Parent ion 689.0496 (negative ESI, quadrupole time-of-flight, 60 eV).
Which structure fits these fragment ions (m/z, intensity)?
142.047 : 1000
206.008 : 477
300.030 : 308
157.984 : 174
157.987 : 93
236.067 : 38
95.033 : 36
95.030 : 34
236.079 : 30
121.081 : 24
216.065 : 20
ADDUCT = [2M-H]-
NEUTRAL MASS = 345.0283
PRECURSOR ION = C28H19F6N2O8S2-
FRAGMENTS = 157.984 C6H3FO2S-, 142.047 C7H6F2N-, 95.030 C6H4F-
FORMULA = C14H10F3NO4S
RDBE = 9
GROUPS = carboxylic acid; aniline nitrogen; sulfonamide; benzene ring; aryl fluoride
SMILES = CN(c1ccc(F)c(F)c1)S(=O)(=O)c1ccc(F)c(C(=O)O)c1
